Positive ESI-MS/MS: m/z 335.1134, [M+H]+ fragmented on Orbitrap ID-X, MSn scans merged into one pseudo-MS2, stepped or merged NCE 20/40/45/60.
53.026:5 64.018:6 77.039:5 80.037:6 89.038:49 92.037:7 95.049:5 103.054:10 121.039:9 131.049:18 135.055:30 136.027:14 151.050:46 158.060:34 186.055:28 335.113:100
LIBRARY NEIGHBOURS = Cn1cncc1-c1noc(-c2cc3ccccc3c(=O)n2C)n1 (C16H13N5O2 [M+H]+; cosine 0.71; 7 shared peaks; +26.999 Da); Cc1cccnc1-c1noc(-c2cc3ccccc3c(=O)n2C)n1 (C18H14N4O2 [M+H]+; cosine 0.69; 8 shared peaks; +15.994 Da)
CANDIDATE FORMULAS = C12H21F3O5S (-0.2 ppm), C18H14N4O3 (-1.4 ppm), C9H22N2O9S (+4.6 ppm); 42 CHNOPSFCl formulas within 5 ppm
FORMULA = C18H14N4O3
FRAGMENTS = 158.060 C10H8NO+, 77.039 C6H5+, 64.018 C4H2N+
DIAGNOSTIC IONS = 77.039 = phenyl
GROUPS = methoxy; benzene ring; pyridine
SMILES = c1(-c2cc3ccccc3c(=O)n2C)nc(-c2ccc(OC)nc2)no1
